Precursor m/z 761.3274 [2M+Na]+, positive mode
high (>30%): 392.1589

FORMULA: C20H23N3O4
PRECURSOR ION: C40H46N6NaO8+
INSTRUMENT: Bruker timsTOF Pro 2
COLLISION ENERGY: stepped 20/40/60 eV
CCS: 268.5
